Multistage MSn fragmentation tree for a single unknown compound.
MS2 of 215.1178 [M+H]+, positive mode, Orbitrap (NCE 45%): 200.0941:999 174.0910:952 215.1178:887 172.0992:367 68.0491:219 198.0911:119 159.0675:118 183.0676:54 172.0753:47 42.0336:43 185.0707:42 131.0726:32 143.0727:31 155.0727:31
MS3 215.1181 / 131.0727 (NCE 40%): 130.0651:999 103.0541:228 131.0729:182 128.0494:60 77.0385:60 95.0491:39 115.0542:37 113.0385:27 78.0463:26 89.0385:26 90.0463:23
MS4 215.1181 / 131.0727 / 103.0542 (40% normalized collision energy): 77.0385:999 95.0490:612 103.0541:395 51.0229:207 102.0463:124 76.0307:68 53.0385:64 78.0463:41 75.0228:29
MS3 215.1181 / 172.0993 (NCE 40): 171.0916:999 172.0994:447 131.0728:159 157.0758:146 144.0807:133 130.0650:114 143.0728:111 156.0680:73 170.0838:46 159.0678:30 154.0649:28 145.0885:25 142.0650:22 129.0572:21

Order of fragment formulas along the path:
C13H15N2O+, minus C4H6NO gives C9H9N+, minus CH2N gives C8H7+
C13H15N2O+, minus C2H3O gives C11H12N2+
FORMULA	C13H14N2O
NP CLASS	Alkaloids / Tryptophan alkaloids / Carboline alkaloids
SMILES	COc1ccc2c3c([nH]c2c1)C(C)=NCC3
NAME	harmaline
MAIN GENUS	Peganum
